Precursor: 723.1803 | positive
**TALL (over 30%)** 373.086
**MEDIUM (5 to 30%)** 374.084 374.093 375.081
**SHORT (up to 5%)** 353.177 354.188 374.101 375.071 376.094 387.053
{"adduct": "[2M+Na]+", "neutral_mass": "350.0968", "formula": "C16H19ClN4OS", "fragments": "373.086 C16H19ClN4NaOS+", "instrument": "Bruker timsTOF Pro 2", "collision_energy": "20 eV", "ccs": "262.7"}
